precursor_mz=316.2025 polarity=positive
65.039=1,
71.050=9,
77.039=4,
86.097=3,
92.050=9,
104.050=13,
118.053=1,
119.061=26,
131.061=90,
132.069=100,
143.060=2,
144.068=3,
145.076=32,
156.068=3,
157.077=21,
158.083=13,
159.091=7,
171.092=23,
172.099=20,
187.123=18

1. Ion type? [M+H]+
2. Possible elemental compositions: C18H25N3O2 (+1.7 ppm), C13H26ClN7 (+4.4 ppm), C15H29N3O2S (-9.0 ppm); 18 CHNOPSFCl formulas within 10 ppm
3. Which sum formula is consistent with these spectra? C18H25N3O2
4. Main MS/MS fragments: 171.092 C11H11N2+; 157.077 C10H9N2+; 132.069 C8H8N2+; 131.061 C8H7N2+; 119.061 C7H7N2+
5. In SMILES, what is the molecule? CCC(C)C(NC(=O)CC1CCCO1)c1nc2ccccc2[nH]1
6. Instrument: Bruker timsTOF Pro 2
7. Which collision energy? 60 eV
8. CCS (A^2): 178.2
